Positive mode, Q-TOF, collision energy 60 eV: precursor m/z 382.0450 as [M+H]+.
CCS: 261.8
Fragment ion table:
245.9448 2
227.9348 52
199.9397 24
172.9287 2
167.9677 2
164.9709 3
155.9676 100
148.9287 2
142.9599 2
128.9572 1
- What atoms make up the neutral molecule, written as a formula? C16H16ClN3O2S2
- What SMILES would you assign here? Clc1ccc(-c2nc(C(=O)N3CCCC3C(=O)NC3CC3)cs2)s1
